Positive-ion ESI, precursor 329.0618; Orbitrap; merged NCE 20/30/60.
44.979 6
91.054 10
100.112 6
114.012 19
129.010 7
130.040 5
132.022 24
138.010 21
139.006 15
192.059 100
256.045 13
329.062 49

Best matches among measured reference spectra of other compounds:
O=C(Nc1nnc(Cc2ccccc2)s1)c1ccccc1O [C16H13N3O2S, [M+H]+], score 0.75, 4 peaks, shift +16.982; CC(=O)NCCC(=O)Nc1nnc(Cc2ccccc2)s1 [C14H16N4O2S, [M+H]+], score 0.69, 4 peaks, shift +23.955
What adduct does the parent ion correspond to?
[M+H]+
Determine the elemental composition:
C16H13ClN4S
Write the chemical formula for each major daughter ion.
192.059 C9H10N3S+, 138.010 C7H5ClN+, 114.012 C3H4N3S+
Neutral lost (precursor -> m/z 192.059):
C7H4ClN
What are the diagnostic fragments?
91.054 = benzyl/tropylium
What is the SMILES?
Clc1ccccc1C1Nn2c(Cc3ccccc3)nnc2S1
